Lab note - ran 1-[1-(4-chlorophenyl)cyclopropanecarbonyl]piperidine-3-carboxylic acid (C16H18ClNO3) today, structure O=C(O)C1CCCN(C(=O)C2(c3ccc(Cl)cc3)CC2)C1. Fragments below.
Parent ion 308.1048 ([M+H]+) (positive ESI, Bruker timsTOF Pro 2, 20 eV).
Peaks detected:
```text
(151.0314; 100.0) = C9H8Cl+
(179.0262; 41.1) = C10H8ClO+
(308.1050; 39.0) = C16H19ClNO3+
(290.0940; 14.6) = C16H17ClNO2+
(112.0761; 14.5) = C6H10NO+
(262.0995; 5.6) = C15H17ClNO+
(84.0808; 4.6) = C5H10N+
(280.1096; 3.6) = C15H19ClNO2+
(115.0548; 2.7) = C9H7+
```
Ion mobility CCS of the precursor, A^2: 168.7
